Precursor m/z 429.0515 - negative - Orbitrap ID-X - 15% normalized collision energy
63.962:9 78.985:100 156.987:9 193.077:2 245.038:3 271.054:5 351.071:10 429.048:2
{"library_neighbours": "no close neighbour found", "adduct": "[M-H]-", "candidate_formulas": "C18H20ClFN2O3S2 (0.0 ppm), C19H24ClO3PS2 (-1.2 ppm), C21H11ClN6O3 (+1.5 ppm), C14H20Cl2F4O6 (+3.4 ppm), C15H11F4N6O3P (+5.0 ppm); 173 CHNOPSFCl formulas within 5 ppm", "formula": "C18H20ClFN2O3S2", "name": "N-{2-[(3-chlorobenzyl)sulfanyl]ethyl}-2-[4-fluoro(methylsulfonyl)anilino]acetamide", "smiles": "c1(F)ccc(N(CC(=O)NCCSCc2cccc(Cl)c2)S(C)(=O)=O)cc1"}
